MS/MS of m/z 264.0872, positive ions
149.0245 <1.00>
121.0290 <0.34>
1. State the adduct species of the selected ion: [M+H]+
2. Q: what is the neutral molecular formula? C13H13NO5
3. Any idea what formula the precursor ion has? C13H14NO5+
4. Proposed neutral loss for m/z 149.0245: C5H9NO2
5. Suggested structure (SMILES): O=C(O)C1CCN(C(=O)c2ccc3c(c2)OCO3)C1
6. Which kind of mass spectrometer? Bruker timsTOF Pro 2
7. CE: 40 eV
8. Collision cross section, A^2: 156.9
